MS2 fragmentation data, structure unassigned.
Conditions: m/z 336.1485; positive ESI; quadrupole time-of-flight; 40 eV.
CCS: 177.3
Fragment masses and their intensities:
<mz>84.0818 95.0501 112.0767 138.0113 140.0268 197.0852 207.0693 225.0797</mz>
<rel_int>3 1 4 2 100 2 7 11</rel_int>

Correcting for [M+H]+, the parent compound comes out at 336.1485 - 1.0073 = 335.1412 Da.
Mass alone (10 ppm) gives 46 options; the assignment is C17H22ClN3O2, error +3.5 ppm, RDBE 8.
Product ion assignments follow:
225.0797 C11H14ClN2O+, loss of C6H9NO
207.0693 C11H12ClN2+, loss of C6H11NO2
140.0268 C7H7ClN+, loss of C10H16N2O2
112.0767 C6H10NO+, loss of C11H13ClN2O
Bond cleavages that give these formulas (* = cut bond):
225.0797 *N(C)C1CCN(c2ccccc2Cl)C1=O
140.0268 *CN(*)c1ccccc1Cl
112.0767 *C(=O)C1CCCC1N
Candidate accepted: CN(C(=O)C1CCCC1N)C1CCN(c2ccccc2Cl)C1=O, C17H22ClN3O2.
